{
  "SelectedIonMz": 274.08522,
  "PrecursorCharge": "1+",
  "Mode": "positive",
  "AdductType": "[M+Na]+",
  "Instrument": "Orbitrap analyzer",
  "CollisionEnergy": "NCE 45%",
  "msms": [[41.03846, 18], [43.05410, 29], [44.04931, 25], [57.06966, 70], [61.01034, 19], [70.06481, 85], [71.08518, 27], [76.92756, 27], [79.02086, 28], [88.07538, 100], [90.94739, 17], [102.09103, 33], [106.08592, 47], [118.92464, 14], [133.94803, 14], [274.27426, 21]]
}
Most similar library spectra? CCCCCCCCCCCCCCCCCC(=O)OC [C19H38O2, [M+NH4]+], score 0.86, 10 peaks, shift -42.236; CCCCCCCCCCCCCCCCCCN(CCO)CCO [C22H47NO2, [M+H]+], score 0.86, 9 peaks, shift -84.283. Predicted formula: C13H14FNO3. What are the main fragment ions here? 88.07538 C4H10NO+, 70.06481 C4H8N+, 57.06966 C4H9+.
